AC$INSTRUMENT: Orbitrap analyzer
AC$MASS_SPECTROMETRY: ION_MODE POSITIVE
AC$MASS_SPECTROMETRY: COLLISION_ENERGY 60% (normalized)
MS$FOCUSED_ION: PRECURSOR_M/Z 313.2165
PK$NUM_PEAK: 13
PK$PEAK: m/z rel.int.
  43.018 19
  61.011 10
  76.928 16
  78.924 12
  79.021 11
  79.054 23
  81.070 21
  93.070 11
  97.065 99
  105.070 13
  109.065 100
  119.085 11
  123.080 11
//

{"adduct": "[M+H]+", "formula": "C21H28O2", "smiles": "CC(=O)C1=CCC2C3CCC4=CC(=O)CCC4(C)C3CCC12C", "name": "16-Dehydroprogesterone"}
